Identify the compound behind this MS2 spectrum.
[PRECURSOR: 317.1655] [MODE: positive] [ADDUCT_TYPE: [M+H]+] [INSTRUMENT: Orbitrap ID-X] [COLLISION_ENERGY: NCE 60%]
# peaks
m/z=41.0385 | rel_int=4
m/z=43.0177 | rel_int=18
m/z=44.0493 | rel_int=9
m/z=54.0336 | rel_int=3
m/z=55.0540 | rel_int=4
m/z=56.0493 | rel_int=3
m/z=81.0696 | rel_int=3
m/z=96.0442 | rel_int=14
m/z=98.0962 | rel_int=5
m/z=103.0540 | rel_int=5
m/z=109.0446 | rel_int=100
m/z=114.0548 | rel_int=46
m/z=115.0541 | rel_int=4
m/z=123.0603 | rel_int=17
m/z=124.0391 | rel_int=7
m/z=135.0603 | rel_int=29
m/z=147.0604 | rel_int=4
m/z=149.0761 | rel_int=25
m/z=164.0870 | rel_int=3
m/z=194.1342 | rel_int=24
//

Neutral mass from [M+H]+: 317.1655 - 1.0073 = 316.1582 Da.
Even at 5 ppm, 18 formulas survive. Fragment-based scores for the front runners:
C13H22ClFN6 +1.2 ppm, 72%
C18H21FN2O2 -1.5 ppm, 100%
C11H18F2N8O +3.4 ppm, 76%
C11H21FN8S -3.7 ppm, 67%
Discriminating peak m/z 124.0391: C18H21FN2O2 explains as C6H6NO2+; C11H18F2N8O has no candidate.
In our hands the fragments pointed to C18H21FN2O2: -1.5 ppm, RDBE 9.
Fragment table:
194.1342 C12H17FN+, loss of C6H5NO2
149.0761 C10H10F+, loss of C8H12N2O2
135.0603 C9H8F+, loss of C9H14N2O2
123.0603 C8H8F+, loss of C10H14N2O2
109.0446 C7H6F+, loss of C11H16N2O2; fluorobenzyl
96.0442 C5H6NO+, loss of C13H16FNO
43.0177 C2H3O+, loss of C16H19FN2O
ID: Cc1cc(CC(=O)N2CCCC(c3ccc(F)cc3)CC2)no1  FORMULA: C18H21FN2O2
